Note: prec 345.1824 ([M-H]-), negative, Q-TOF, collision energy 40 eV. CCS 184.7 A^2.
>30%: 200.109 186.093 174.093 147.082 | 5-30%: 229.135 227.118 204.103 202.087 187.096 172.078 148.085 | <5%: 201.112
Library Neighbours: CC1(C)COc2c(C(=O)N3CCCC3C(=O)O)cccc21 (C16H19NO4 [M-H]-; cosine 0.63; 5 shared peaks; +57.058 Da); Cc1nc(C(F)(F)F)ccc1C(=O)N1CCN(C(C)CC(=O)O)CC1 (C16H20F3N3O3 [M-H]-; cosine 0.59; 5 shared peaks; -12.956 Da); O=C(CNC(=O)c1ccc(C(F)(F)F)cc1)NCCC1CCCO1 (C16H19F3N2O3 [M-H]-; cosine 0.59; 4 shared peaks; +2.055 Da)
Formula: C19H26N2O4
Smiles: CC(CC(=O)O)N1CCN(C(=O)c2cccc3c2OCC3(C)C)CC1
Name: 3-[4-(3,3-dimethyl-2,3-dihydro-1-benzofuran-7-carbonyl)piperazin-1-yl]butanoic acid
